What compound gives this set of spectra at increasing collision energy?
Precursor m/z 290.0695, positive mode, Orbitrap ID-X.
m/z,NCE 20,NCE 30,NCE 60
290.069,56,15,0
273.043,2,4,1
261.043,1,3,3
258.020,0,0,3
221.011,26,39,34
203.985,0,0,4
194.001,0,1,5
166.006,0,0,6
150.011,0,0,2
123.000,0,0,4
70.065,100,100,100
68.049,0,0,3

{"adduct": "[M+H]+", "fragments": "221.011 C10H6ClN2O2+, 70.065 C4H8N+", "formula": "C14H12ClN3O2", "class": "Organoheterocyclic compounds / Benzofurans", "smiles": "O=c1nc(C2CCCN2)[nH]c2c1oc1ccc(Cl)cc12"}
